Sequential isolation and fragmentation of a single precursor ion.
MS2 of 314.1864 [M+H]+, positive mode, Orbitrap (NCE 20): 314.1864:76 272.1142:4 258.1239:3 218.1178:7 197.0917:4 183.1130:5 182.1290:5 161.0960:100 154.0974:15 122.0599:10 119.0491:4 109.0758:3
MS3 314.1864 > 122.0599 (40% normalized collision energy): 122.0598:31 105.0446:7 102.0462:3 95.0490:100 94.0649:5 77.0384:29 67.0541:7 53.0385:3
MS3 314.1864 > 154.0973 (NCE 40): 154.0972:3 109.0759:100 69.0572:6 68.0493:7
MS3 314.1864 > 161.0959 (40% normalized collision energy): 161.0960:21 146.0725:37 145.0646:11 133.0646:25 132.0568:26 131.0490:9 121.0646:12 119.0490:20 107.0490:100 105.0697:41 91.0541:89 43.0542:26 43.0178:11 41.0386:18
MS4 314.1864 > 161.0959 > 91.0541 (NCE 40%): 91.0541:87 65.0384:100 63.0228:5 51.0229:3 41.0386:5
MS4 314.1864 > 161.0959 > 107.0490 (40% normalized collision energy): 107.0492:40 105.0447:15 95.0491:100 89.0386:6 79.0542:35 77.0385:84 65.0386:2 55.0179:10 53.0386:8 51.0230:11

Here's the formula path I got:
C18H24N3O2+ -(C11H16N2O)-> C7H8NO+
C18H24N3O2+ -(C11H12O)-> C7H12N3O+
C18H24N3O2+ -(C7H11N3O)-> C11H13O+ -(C4H6O)-> C7H7+
C18H24N3O2+ -(C7H11N3O)-> C11H13O+ -(C4H6)-> C7H7O+
1. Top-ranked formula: C18H23N3O2
2. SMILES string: O1c2ccccc2C(NC(=O)Cc2c(C)n[nH]c2C)CC1(C)C
